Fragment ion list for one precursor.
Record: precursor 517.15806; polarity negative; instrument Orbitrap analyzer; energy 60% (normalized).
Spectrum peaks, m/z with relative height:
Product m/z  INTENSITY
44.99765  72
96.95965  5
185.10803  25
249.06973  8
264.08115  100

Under [M+HCOO]-, neutral M equals 517.15806 - 44.9982 = 472.1599 Da.
Taking C23H28N4O3S2 from the 163 candidates at 5 ppm (-0.9 ppm error, RDBE 12).
Main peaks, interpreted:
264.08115 C12H14N3O2S-, loss of C12H15NO3S
96.95965 HO4S-, loss of C24H28N4OS
These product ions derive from Cc1ccc(-n2nc(C)c(S(=O)(=O)N3CCC(C(=O)NCc4cccs4)CC3)c2C)cc1, molecular formula C23H28N4O3S2.
